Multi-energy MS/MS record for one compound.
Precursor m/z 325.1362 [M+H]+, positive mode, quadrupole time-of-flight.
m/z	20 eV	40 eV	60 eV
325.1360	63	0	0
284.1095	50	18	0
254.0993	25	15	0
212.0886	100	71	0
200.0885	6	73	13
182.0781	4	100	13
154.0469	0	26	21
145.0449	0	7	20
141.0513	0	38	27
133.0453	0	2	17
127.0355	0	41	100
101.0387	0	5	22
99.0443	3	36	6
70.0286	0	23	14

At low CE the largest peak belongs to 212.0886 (C11H12F2NO+); by high CE, 127.0355 (C7H5F2+) is largest.
FORMULA: C16H18F2N2O3
SMILES: CC(=O)N1CC(C(=O)N2CCOC(c3ccc(F)c(F)c3)C2)C1
